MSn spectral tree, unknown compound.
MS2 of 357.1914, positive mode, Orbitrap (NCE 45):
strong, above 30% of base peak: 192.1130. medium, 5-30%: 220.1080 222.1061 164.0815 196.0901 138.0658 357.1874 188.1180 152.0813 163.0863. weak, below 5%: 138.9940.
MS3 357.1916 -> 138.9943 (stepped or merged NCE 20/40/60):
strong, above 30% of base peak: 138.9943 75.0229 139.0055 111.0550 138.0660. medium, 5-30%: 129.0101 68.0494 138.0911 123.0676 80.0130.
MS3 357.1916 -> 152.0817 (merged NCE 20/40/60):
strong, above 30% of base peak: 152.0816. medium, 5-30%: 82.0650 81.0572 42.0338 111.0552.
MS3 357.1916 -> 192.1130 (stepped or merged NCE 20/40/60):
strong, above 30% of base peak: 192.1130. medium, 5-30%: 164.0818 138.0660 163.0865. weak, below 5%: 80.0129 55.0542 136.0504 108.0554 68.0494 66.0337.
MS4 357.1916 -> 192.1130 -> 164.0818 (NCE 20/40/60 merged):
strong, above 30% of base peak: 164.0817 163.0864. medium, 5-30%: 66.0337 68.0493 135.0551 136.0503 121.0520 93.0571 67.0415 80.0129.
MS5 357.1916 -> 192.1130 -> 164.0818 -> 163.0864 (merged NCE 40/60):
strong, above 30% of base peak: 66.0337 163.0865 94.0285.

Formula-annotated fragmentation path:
C19H25N4O3+ -(C12H15NO2)-> C7H10N3O+
C19H25N4O3+ -(C9H11NO2)-> C10H14N3O+ -(C2H4)-> C8H10N3O+
Adduct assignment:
[M+H]+
Write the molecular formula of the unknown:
C19H24N4O3
Q: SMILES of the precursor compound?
N(C(=O)C1CCCN(c2ccc(=O)n(C)n2)C1)c1cc(C)ccc1OC
